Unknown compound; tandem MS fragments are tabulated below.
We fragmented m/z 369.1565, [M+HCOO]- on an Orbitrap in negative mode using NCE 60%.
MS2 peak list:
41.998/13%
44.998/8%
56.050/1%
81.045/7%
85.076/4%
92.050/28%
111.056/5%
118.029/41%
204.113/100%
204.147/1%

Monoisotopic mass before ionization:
324.1586
Precursor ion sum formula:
C19H21N4O4-
Any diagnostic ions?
41.998 = cyanate
MolecularFormula:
C18H20N4O2
Which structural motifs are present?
urea; benzene ring; piperazine
Predicted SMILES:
c1ccccc1NC(=O)N1CCN(C(=O)Nc2ccccc2)CC1
Identity:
1,4-Piperazinedicarboxanilide
